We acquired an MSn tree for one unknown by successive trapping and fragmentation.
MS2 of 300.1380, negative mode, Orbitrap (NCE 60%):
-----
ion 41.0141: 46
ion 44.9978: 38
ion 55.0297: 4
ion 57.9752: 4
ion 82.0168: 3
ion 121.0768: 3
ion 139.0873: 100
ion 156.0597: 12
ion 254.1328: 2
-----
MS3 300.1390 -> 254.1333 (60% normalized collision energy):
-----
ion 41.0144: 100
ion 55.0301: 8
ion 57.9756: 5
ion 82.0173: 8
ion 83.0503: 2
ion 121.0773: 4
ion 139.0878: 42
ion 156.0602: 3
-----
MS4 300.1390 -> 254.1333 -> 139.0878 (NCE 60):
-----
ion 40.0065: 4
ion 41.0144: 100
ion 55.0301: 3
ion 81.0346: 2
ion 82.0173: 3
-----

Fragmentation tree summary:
C13H22N3O3S- -(CH2O2)-> C12H20N3OS-
Adduct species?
[M+HCOO]-
Deduce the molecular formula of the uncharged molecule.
C12H21N3OS
Suggested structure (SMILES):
CC(C)(C)c1nsc(NCC2(O)CCCC2)n1
